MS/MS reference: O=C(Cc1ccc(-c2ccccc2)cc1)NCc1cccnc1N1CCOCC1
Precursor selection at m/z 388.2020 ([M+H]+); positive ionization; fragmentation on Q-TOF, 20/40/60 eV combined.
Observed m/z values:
>30%: [121.077 [C7H9N2+], 165.103 [C9H13N2O+], 177.103 [C10H13N2O+], 388.203 [C24H26N3O2+]]
5-30%: [92.050 [C6H6N+], 133.077 [C8H9N2+], 149.072 [C8H9N2O+], 149.108 [C9H13N2+]]
